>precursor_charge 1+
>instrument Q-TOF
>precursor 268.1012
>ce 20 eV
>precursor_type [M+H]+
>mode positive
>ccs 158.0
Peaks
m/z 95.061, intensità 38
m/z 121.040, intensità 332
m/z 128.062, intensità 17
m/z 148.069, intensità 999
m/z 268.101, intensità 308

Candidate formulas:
C11H11F2N5O (+2.8 ppm), C7H18N5O2PS (+7.6 ppm), C10H15F2NO5 (+7.8 ppm), C10H21NO3S2 (-8.8 ppm); 18 CHNOPSFCl formulas within 10 ppm
Best-fit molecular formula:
C11H11F2N5O
Peak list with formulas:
148.069 C5H8F2N3+; 121.040 C6H5N2O+
Suggested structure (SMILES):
O=C(Nc1cccnc1)Nc1ccn(CC(F)F)n1
